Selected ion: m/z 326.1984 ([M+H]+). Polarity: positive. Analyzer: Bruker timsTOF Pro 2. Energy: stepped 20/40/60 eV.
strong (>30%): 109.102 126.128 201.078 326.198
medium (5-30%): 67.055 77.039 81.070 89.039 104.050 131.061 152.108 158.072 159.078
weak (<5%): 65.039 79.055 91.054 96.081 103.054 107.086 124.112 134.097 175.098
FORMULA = C18H23N5O
SMILES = O=C(NCc1cccc(-n2cncn2)c1)N1CCCC2CCCC21
